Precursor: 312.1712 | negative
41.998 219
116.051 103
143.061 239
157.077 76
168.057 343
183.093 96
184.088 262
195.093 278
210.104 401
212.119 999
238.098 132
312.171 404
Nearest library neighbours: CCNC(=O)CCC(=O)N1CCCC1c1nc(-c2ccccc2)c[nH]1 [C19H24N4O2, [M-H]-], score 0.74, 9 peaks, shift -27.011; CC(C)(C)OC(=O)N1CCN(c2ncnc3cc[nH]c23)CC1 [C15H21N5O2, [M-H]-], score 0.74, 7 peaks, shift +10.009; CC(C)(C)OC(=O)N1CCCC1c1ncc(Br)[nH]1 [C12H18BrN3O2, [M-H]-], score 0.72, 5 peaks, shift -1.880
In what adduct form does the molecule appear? [M-H]-
Determine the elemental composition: C18H23N3O2
SMILES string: CC(C)(C)OC(=O)N1CCCC1c1ncc(-c2ccccc2)[nH]1
Instrument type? Orbitrap ID-X, MSn scans merged into one pseudo-MS2
Collision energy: stepped or merged NCE 20/30/40/60
